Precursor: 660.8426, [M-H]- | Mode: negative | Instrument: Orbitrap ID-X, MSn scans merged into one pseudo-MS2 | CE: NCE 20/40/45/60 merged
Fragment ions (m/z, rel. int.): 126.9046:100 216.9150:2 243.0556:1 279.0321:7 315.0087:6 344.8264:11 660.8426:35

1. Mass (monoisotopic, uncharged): 661.8522
2. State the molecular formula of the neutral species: C22H14Cl2I2N2O2
3. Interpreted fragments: 344.8264 C6H3I2O-; 315.0087 C16H9Cl2N2O-; 279.0321 C16H8ClN2O-; 126.9046 I-
4. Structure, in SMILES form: c1cc(C(C#N)c2cc(C)c(NC(=O)c3cc(I)cc(I)c3O)cc2Cl)ccc1Cl
5. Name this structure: Closantel
